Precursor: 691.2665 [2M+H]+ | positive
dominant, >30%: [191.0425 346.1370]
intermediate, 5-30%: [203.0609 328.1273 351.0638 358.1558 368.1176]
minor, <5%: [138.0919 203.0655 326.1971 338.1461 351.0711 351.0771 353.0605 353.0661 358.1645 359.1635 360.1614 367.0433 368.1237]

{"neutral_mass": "345.1300", "formula": "C15H18F3N3O3", "smiles": "Cc1nn(CC(F)(F)F)cc1C(=O)N1CCC2(CC1)CC2C(=O)O", "instrument": "Bruker timsTOF Pro 2", "collision_energy": "stepped 20/40/60 eV", "ccs": "242.4"}
